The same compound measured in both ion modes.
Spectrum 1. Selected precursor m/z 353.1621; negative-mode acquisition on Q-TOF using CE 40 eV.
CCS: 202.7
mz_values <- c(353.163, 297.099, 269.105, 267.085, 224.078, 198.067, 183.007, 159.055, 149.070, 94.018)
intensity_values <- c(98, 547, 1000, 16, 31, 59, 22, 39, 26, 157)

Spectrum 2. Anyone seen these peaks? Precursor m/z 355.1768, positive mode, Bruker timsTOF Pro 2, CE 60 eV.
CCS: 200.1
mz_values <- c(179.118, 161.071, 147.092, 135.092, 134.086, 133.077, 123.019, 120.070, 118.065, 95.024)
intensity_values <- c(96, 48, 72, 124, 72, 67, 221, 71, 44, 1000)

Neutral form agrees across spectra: 354.1694 from 353.1621 as [M-H]-, 354.1695 from 355.1768 as [M+H]+.
- Formula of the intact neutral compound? C19H22N4O3
- Determine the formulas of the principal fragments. from the [M+H]+ precursor, 179.118 C10H15N2O+, 147.092 C9H11N2+, 135.092 C8H11N2+, 123.019 C5H3N2O2+, 95.024 C4H3N2O+
- What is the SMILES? N1(c2cccc(NC(=O)c3cnc(OCC4CC4)cn3)c2)CCOCC1
